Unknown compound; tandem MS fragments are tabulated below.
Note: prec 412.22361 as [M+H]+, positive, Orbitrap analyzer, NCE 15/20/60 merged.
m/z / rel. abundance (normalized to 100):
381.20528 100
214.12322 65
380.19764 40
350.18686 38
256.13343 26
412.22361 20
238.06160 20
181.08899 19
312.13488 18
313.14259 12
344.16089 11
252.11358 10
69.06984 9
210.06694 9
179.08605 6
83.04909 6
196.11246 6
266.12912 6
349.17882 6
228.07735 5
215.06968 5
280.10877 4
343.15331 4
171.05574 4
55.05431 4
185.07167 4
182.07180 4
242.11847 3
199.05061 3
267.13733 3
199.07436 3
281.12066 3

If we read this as [M+H]+, the neutral should be 412.22361 - 1.0073 = 411.2163 Da.
Mass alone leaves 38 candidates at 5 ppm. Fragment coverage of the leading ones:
C16H29N9O2S -0.4 ppm, 85%
C14H31FN7O4P +1.0 ppm, 84%
C23H29N3O4 +1.3 ppm, 99%
C17H30N7O3P +3.8 ppm, 81%
On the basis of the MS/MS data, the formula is C23H29N3O4 (+1.3 ppm; 11 rings and double bonds).
My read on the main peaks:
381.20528 C22H27N3O3+, loss of CH3O
380.19764 C22H26N3O3+, loss of methanol (CH4O)
350.18686 C21H24N3O2+, loss of C2H6O2
256.13343 C16H18NO2+, loss of C7H12N2O2
238.06160 C13H8N3O2+, loss of C10H22O2
214.12322 C14H16NO+, loss of C9H14N2O3
181.08899 C13H11N+, loss of C10H19N2O4
Spectrum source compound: CC(C)C1C(=O)NC23N(OC)c4ccccc4C2(C(C)(C)C=C)C=C(OC)C(=O)N13, C23H29N3O4.
